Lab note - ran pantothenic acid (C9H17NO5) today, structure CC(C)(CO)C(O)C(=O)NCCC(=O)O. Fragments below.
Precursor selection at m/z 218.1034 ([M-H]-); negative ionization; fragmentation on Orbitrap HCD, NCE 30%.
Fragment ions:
- (88.040 1.00) C3H6NO2-
- (146.082 0.83) C6H12NO3-
- (71.050 0.18) C4H7O-
- (71.013 0.14) C3H3O2-
- (44.014 0.08) CH2NO-
- (99.045 0.06) C5H7O2-
- (218.103 0.03) C9H16NO5-
- (116.071 0.03) C5H10NO2-
- (41.998 0.03) CNO-
- (59.013 0.02) C2H3O2-
